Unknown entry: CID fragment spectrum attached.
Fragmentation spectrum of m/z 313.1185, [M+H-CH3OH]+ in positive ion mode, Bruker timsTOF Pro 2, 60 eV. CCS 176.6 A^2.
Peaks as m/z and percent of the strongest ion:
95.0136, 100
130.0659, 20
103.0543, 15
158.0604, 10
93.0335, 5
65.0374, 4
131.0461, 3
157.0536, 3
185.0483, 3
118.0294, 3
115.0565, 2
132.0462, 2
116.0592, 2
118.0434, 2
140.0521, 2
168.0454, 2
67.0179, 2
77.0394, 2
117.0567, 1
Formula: C18H20N2O5
Smiles: CCC(C)(NC(=O)c1cccc(NC(=O)c2ccco2)c1)C(=O)OC
